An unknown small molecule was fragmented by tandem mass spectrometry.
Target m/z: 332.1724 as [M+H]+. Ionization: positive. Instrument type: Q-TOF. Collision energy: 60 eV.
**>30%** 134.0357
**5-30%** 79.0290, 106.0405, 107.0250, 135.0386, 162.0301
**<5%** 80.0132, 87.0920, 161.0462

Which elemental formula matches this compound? C16H21N5O3
Output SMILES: CC(C)(C)C(=O)N1CCN(C(=O)c2ccc3[nH]c(=O)[nH]c3n2)CC1
